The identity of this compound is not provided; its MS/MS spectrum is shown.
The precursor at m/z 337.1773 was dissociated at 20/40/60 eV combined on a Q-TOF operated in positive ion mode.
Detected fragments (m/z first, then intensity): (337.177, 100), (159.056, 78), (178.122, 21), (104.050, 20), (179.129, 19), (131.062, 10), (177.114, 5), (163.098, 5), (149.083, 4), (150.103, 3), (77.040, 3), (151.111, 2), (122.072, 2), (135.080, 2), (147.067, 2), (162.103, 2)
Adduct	[M+H]+
Formula	C18H20N6O
Smiles	CCNc1cc2c(nn1)CCN(C(=O)c1cc(C)cc3c[nH]nc13)C2
